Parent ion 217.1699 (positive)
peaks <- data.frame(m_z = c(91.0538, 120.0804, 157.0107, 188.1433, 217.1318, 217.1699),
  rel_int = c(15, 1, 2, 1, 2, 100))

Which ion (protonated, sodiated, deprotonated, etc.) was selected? [M+H]+
Molecular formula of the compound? C14H20N2
Identify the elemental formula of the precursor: C14H21N2+
Output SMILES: c1ccc(CN2CCC3(CC2)CNC3)cc1
Which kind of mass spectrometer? Orbitrap ID-X
Which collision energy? NCE 20%
